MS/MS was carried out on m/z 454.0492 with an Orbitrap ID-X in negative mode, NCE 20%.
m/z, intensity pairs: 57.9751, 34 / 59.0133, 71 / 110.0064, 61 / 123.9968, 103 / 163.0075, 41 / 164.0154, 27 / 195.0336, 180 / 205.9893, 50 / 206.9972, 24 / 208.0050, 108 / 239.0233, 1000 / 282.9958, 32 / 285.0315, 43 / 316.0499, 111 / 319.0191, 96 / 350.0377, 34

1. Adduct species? [M-H]-
2. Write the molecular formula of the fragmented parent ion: C16H16N5O7S2-
3. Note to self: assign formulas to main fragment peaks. 123.9968 C4H2N3S-, 110.0064 C5H4NS-, 59.0133 C2H3O2-, 57.9751 CNS-
4. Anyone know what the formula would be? C16H17N5O7S2
5. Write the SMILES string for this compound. CON=C(C(=O)NC1C(=O)N2C(C(=O)O)=C(COC(C)=O)CSC12)c1csc(N)n1
6. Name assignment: cefotaxime
7. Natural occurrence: Melodinus khasianus, Melodinus cochinchinensis
